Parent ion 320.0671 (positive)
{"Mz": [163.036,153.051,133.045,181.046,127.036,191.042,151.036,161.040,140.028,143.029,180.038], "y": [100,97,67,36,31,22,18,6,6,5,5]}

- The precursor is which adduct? [M+H]+
- Monoisotopic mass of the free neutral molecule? 319.0591
- Which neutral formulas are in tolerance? C10H23ClNO2PS2 (+0.6 ppm), C15H11F2N3OS (+2.3 ppm), C9H14ClN7O2S (-6.3 ppm), C9H16ClF2N3O3S (+9.2 ppm); 71 CHNOPSFCl formulas within 10 ppm
- Determine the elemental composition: C15H11F2N3OS
- Product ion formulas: 191.042 C10H5F2N2+; 153.051 C9H7F2+; 151.036 C9H5F2+; 140.028 C5H6N3S+; 133.045 C9H6F+; 127.036 C7H5F2+
- Structure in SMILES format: c1(C)nc(-c2noc(C3CC3c3ccc(F)cc3F)n2)cs1
- Instrument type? Bruker timsTOF Pro 2
- Collision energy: 40 eV
